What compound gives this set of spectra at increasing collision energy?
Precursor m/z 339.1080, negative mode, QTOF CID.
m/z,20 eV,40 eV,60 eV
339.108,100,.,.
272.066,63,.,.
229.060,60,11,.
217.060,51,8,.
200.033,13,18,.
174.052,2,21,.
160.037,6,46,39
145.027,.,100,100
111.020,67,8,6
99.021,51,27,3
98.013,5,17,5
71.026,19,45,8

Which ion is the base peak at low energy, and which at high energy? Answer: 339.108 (C15H14F3N4O2-) and 145.027 (C7H4F3-), respectively.
adduct: [M-H]-
formula: C15H15F3N4O2
smiles: c1(NCC(=O)NCc2nc(C3CC3)no2)cccc(C(F)(F)F)c1
